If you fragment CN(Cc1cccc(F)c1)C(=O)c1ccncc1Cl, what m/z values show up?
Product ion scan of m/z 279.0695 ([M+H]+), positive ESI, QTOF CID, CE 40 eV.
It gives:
78.0345 <9>
83.0300 <2>
109.0453 <36> C7H6F+
113.0032 <20>
114.0109 <100> C5H5ClN+
138.0718 <6> C8H9FN+
141.0218 <4> C6H6ClN2+
186.0719 <2>
187.0792 <2>
